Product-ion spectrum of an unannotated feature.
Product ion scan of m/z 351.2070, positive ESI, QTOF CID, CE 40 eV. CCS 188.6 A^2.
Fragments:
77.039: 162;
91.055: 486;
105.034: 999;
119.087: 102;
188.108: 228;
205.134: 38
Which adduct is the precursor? [M+H]+. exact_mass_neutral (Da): 350.1994. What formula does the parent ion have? C22H27N2O2+. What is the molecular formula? C22H26N2O2. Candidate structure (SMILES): C1CC(NC(=O)C(CC)c2ccccc2)CCN1C(=O)c1ccccc1.
